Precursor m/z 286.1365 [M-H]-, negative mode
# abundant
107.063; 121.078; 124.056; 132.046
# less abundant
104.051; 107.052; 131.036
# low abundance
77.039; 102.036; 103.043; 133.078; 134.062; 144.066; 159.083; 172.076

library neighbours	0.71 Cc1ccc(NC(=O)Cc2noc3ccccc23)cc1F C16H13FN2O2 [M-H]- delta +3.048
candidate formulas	C16H18FN3O (+1.3 ppm), C13H19F2N3O2 (-2.6 ppm), C11H18F5N3 (+5.9 ppm), C9H23FN3O4P (+9.6 ppm); 17 CHNOPSFCl formulas within 10 ppm
formula	C16H18FN3O
precursor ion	C16H17FN3O-
fragments	172.076 C11H10NO-, 132.046 C8H6NO-, 131.036 C8H5NO-, 124.056 C7H7FN-, 103.043 C7H5N-, 77.039 C6H5-
smiles	Cc1ccc(F)c(NC(=O)C2CCc3cnc(C)n3C2)c1
instrument	Bruker timsTOF Pro 2
collision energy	60 eV
ccs	173.4
